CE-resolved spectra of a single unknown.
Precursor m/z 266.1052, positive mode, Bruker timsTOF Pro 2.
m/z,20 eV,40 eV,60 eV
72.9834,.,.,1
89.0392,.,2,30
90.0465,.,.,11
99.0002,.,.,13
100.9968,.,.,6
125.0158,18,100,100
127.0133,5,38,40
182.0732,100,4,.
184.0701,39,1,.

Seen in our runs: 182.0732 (C10H13ClN+) tops the low-energy scan, 125.0158 (C7H6Cl+) tops the high-energy scan.
adduct: [M+H]+
fragments: 182.0732 C10H13ClN+; 125.0158 C7H6Cl+; 90.0465 C7H6+; 89.0392 C7H5+
formula: C13H16ClN3O
name: [(2-chlorophenyl)methyl](ethyl)[(5-methyl-1,3,4-oxadiazol-2-yl)methyl]amine
smiles: CCN(Cc1nnc(C)o1)Cc1ccccc1Cl
